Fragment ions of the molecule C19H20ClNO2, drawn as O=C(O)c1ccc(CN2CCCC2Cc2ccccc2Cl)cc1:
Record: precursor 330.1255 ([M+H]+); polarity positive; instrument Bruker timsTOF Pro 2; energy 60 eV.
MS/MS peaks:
77.039: 18 (C6H5+)
79.054: 5 (C6H7+)
107.050: 100 (C7H7O+)
115.055: 5 (C9H7+)
116.062: 5 (C9H8+)
125.016: 7 (C7H6Cl+)
135.045: 28 (C8H7O2+)
